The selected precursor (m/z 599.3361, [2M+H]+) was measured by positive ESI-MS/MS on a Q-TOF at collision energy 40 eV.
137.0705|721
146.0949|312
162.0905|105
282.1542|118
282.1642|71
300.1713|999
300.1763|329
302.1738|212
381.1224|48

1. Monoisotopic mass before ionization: 299.1634
2. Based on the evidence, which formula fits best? C17H21N3O2
3. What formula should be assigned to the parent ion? C34H43N6O4+
4. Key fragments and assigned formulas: 300.1713 C17H22N3O2+, 162.0905 C10H12NO+, 146.0949 C10H12N+, 137.0705 C7H9N2O+
5. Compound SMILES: C(C)Cn1cc(C(=O)N2CCc3ccccc3C2CO)cn1
